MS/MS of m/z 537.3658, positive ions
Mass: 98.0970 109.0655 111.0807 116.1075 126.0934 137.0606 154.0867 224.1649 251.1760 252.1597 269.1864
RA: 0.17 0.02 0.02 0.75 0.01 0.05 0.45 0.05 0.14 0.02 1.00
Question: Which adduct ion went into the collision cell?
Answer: [2M+H]+
Question: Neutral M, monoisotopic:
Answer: 268.1787
Question: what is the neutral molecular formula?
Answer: C14H24N2O3
Question: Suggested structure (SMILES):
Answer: CC1CCN(C(=O)CCC2(C)CCC(=O)N2)CC1O
Question: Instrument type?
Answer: Bruker timsTOF Pro 2
Question: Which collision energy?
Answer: stepped 20/40/60 eV
Question: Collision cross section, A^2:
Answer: 223.9
